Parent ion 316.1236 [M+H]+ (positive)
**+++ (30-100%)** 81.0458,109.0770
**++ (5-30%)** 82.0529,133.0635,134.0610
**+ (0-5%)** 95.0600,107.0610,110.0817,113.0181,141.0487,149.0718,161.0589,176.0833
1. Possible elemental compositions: C10H21NO10 (-0.7 ppm), C9H16F3N5O4 (+2.8 ppm), C15H17N5OS (+3.0 ppm), C11H25NO5S2 (-3.5 ppm), C12H15F2N5O3 (+6.4 ppm); 42 CHNOPSFCl formulas within 10 ppm
2. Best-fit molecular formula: C15H17N5OS
3. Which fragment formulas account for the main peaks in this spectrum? 161.0589 C8H7N3O+, 109.0770 C6H9N2+, 81.0458 C4H5N2+
4. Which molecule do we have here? 3-{[(1-ethyl-1H-imidazol-2-yl)methyl]sulfanyl}-5-(4-methoxyphenyl)-4H-1,2,4-triazole
5. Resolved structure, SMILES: CCn1ccnc1CSc1nnc(-c2ccc(OC)cc2)[nH]1
6. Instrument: Bruker timsTOF Pro 2
7. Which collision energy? 60 eV
8. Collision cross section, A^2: 176.4
